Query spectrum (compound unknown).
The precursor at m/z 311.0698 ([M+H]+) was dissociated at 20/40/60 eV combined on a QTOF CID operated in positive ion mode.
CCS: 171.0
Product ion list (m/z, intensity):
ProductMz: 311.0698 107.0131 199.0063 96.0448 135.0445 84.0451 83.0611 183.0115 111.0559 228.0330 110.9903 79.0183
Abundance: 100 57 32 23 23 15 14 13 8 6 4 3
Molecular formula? C13H14N2O5S. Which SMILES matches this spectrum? Cc1ncoc1CNS(=O)(=O)c1cccc2c1OCCO2.
